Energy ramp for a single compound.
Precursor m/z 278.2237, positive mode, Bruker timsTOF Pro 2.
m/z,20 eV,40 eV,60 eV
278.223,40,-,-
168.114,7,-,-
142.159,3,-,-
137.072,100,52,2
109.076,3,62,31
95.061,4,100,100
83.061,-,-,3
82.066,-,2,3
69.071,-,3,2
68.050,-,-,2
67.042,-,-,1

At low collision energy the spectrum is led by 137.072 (C7H9N2O+); at high energy, 95.061 (C5H7N2+) takes over.
Adduct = [M+H]+
Fragments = 137.072 C7H9N2O+; 109.076 C6H9N2+; 95.061 C5H7N2+
Formula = C16H27N3O
Smiles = CC(C1CCCCC1)N(C)C(=O)CCc1ccn(C)n1
